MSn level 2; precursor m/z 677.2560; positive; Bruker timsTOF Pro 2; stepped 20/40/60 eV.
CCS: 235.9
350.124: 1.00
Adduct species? [2M+Na]+. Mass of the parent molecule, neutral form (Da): 327.1331. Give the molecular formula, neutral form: C16H17N5O3. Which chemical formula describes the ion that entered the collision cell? C32H34N10NaO6+.
